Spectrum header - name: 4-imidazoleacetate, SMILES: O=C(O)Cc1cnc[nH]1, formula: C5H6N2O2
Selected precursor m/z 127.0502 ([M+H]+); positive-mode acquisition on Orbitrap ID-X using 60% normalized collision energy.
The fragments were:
# +++ (30-100%)
81.0446
# ++ (5-30%)
54.0338
